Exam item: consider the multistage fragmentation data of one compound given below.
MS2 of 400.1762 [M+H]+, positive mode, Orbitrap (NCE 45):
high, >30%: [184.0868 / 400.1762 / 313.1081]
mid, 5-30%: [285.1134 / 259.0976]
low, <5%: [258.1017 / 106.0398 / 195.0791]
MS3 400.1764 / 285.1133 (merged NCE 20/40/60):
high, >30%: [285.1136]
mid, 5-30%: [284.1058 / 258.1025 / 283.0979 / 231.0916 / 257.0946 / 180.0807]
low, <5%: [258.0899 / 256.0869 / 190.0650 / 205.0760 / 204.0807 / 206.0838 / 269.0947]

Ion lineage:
C23H22N5O2+, minus C5H9NO2 gives C18H13N4+
Q: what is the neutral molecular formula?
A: C23H21N5O2
Q: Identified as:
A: N-[3-(MORPHOLINE-4-CARBONYL)PHENYL]-2-PHENYLIMIDAZO[1,2-A]PYRAZIN-3-AMINE
Q: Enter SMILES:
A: O=C(c1cccc(Nc2c(-c3ccccc3)nc3cnccn23)c1)N1CCOCC1
